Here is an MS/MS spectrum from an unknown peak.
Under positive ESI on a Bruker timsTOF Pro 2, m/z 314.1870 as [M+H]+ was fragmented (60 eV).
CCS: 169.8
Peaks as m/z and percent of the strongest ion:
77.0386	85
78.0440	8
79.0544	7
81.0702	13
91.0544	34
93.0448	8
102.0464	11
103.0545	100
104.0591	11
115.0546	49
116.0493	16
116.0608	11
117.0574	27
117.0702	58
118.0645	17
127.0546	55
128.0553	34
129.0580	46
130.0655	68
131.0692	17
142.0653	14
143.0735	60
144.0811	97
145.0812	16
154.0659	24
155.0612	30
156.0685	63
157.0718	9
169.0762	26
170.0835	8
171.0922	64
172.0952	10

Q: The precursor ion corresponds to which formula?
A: C18H24N3O2+
Q: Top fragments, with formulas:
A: 171.0922 C11H11N2+, 156.0685 C10H8N2+, 144.0811 C10H10N+, 143.0735 C10H9N+, 130.0655 C9H8N+, 129.0580 C9H7N+, 103.0545 C8H7+, 77.0386 C6H5+
Q: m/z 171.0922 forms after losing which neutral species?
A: C7H13NO2
Q: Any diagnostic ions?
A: 91.0544 = benzyl/tropylium, 77.0386 = phenyl
Q: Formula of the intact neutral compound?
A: C18H23N3O2
Q: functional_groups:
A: amide, benzene ring, pyrazole
Q: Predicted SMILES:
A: CC(NC(=O)C1(C)CCOCC1)c1cccc(-n2cccn2)c1
